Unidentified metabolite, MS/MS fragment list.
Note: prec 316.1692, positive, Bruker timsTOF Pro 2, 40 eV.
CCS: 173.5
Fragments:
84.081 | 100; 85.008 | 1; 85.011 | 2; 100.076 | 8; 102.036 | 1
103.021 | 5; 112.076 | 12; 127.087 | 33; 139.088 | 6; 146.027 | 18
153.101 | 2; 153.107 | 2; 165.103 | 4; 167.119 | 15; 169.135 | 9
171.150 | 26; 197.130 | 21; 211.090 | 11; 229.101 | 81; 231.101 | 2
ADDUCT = [M+H]+
FORMULA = C14H25N3O3S
SMILES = O=C(NC1CCS(=O)C1)N1CCCC1CN1CCOCC1
